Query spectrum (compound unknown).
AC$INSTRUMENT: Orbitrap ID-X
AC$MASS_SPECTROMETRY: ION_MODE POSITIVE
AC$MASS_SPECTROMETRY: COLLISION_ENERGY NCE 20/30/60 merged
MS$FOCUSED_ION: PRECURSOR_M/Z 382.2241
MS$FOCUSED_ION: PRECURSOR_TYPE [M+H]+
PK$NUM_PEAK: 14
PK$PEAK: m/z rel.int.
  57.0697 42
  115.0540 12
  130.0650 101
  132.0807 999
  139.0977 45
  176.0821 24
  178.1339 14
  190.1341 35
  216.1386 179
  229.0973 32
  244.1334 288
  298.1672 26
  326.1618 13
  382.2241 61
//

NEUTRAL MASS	381.2165
PRECURSOR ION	C21H28N5O2+
FRAGMENTS	244.1334 C15H18NO2+, 229.0973 C13H13N2O2+, 216.1386 C14H18NO+, 139.0977 C6H11N4+, 132.0807 C9H10N+, 130.0650 C9H8N+, 57.0697 C4H9+
FORMULA	C21H27N5O2
RDBE	11
SMILES	Cc1nnc2n1CCN(C(=O)C1Cc3ccccc3CN1C(=O)CC(C)C)C2
